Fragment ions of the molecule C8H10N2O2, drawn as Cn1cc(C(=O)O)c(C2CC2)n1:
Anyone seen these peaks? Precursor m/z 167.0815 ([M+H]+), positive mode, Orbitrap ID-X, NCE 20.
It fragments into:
HIGH, >30%: m/z 149.0710	167.0817
MID, 5-30%: m/z 121.0760	139.0502	139.0866
LOW, <5%: m/z 80.0493	94.0650	95.0602	108.0443	123.0916
